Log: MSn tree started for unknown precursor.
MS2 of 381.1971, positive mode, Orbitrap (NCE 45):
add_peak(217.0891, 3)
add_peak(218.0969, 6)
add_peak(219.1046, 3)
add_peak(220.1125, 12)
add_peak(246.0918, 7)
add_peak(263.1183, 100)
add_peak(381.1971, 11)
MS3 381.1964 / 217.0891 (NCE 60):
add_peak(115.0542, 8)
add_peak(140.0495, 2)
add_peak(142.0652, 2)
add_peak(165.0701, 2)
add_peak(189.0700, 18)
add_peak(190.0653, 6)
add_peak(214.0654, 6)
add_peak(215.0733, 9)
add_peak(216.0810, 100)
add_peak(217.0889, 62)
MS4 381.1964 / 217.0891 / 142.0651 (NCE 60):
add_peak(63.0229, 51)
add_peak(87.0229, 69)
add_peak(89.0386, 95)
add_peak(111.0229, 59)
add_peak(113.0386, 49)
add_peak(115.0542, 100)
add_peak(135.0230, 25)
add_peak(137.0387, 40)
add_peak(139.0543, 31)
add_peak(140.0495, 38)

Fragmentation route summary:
C26H25N2O+, minus C10H14NO gives C16H11N+, minus C6H3 gives C10H8N+
Q: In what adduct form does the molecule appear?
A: [M+H]+
Q: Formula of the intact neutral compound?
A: C26H24N2O
Q: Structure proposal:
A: CCC(NC(=O)c1c(C)c(-c2ccccc2)nc2ccccc12)c1ccccc1
